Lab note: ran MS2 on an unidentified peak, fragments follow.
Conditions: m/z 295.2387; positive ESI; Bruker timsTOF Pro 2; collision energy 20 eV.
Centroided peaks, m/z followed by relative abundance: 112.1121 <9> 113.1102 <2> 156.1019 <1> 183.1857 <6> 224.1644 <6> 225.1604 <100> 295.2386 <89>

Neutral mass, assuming [M+H]+: 295.2387 - 1.0073 = 294.2314 Da.
Even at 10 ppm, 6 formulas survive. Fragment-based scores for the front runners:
C10H30N8S 0.0 ppm, 93%
C17H30N2O2 +2.4 ppm, 99%
C10H27FN8O +7.6 ppm, 7%
C12H28F2N6 -10.0 ppm, 12%
m/z 183.1857 -> C11H23N2+ (from C17H30N2O2); no match within C10H30N8S.
C17H30N2O2 was retained as the molecular formula: +2.4 ppm, RDBE 4, best fragment agreement.
Can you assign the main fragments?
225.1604 C12H21N2O2+, loss of C5H10
224.1644 C13H22NO2+, loss of pyrrolidine (C4H9N)
183.1857 C11H23N2+, loss of C6H8O2
112.1121 C7H14N+, loss of C10H17NO2
Everything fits 2-(oxolan-2-yl)-1-[5'-(propan-2-yl)-[1,3'-bipyrrolidin]-1'-yl]ethan-1-one, C17H30N2O2, SMILES CC(C)C1CC(N2CCCC2)CN1C(=O)CC1CCCO1.
Stereochemistry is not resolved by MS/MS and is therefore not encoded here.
